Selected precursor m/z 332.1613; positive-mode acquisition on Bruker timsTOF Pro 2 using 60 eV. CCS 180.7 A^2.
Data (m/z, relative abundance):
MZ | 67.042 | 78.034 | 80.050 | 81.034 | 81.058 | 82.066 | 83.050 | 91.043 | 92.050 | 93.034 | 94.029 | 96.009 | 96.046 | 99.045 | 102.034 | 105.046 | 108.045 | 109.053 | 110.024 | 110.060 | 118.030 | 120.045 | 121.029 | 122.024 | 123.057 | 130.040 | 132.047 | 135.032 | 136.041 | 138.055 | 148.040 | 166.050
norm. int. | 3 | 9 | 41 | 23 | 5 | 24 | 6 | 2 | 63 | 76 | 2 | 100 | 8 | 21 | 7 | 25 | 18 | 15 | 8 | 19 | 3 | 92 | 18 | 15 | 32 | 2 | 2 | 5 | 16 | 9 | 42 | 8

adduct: [M+H]+
formula: C17H21N3O4
smiles: CC(C)Oc1cc(CNC(=O)c2ncoc2C2CCCO2)ccn1
